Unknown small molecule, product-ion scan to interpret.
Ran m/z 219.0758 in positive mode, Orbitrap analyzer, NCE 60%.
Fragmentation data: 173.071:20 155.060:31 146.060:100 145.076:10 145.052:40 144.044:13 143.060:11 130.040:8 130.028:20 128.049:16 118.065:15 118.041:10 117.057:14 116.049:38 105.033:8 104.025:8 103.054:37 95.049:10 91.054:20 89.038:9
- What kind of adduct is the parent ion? [M+H]+
- Based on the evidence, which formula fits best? C11H10N2O3
- Deduced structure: Cc1nn(CC(=O)O)c(=O)c2ccccc12
